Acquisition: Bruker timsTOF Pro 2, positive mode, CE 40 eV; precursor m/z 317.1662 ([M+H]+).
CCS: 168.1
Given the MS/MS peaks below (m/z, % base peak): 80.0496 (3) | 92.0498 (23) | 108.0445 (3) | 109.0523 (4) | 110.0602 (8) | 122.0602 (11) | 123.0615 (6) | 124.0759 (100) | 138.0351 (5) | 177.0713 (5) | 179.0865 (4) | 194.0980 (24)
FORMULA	C18H21FN2O2
SMILES	C1C(NCc2ccc(OC)nc2)c2ccc(F)cc2OC1(C)C
